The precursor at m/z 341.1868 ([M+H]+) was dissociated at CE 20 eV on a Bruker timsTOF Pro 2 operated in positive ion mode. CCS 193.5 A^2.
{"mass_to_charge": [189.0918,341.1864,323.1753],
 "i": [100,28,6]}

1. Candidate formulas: C20H24N2O3 (+2.4 ppm), C15H24F4N2O2 (+6.3 ppm), C15H33ClN2S2 (+6.3 ppm), C13H29FN4OS2 (+8.4 ppm); 41 CHNOPSFCl formulas within 10 ppm
2. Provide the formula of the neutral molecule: C20H24N2O3
3. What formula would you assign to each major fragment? 323.1753 C20H23N2O2+, 189.0918 C12H13O2+
4. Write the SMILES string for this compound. O=C(NCc1noc2c1CCCC2)c1ccc(C2CCOCC2)cc1
